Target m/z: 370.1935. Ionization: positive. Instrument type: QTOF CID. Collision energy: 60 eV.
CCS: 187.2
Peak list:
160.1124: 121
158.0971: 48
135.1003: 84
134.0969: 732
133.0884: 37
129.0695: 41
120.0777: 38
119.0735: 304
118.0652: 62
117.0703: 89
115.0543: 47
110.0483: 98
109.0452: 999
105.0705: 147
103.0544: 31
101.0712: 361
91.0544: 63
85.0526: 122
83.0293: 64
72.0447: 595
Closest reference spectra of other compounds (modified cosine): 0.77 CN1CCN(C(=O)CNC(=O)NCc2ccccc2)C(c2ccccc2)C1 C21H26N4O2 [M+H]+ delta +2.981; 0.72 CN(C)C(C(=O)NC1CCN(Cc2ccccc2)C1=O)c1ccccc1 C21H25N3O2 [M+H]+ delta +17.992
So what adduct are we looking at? [M+H]+
Formula: C21H24FN3O2
What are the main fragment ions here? 134.0969 C9H12N+, 109.0452 C7H6F+, 72.0447 C3H6NO+
Tentative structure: c1ccccc1C1CN(C)CCN1C(=O)CNC(=O)Cc1cccc(F)c1
